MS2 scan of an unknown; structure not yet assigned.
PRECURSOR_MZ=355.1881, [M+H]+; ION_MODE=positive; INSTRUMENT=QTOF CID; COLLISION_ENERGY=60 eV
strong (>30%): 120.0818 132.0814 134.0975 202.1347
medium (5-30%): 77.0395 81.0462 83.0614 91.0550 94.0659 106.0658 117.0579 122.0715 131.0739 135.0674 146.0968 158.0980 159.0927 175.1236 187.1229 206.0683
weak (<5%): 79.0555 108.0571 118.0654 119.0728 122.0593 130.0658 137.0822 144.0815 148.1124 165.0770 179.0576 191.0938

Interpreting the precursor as [M+H]+ gives M = 355.1881 - 1.0073, i.e. 354.1808 Da.
Formula: C18H22N6O2, +1.1 ppm, RDBE 11 (one of 52 candidates at 10 ppm).
Observed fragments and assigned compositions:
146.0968 C10H12N+, loss of C8H11N5O2
134.0975 C9H12N+, loss of C9H11N5O2
132.0814 C9H10N+, loss of C9H13N5O2
120.0818 C8H10N+, loss of C10H13N5O2
106.0658 C7H8N+, loss of C11H15N5O2
Fragment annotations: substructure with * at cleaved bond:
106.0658 *C(*)c1ccc(C)nc1
Identified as Cc1ccc(C2CCN(c3nc4c(c(=O)[nH]c(=O)n4C)n3C)CC2)cn1 (molecular formula C18H22N6O2).
